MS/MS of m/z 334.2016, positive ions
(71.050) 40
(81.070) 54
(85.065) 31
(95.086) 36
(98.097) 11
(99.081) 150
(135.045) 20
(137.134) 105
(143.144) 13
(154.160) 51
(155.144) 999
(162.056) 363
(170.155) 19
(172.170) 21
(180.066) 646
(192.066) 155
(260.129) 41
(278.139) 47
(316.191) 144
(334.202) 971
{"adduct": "[M+H]+", "formula": "C19H27NO4", "fragments": "192.066 C10H10NO3+, 180.066 C9H10NO3+, 162.056 C9H8NO2+, 155.144 C10H19O+, 99.081 C6H11O+", "smiles": "CC(C)(C)C1OCCCC1CNC(=O)Cc1cccc(C(=O)O)c1", "instrument": "Bruker timsTOF Pro 2", "collision_energy": "20 eV", "ccs": "180.8"}
